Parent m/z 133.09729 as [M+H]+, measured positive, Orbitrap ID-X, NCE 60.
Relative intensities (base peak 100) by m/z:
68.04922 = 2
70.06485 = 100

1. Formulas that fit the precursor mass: C5H12N2O2 (+1.0 ppm)
2. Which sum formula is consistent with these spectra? C5H12N2O2
3. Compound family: Organic acids and derivatives > Carboxylic acids and derivatives > Amino acids, peptides, and analogues
4. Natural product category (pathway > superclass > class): Amino acids and Peptides > Small peptides > Aminoacids
5. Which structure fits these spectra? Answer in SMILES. NCCCC(N)C(=O)O
6. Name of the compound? D-ornithine
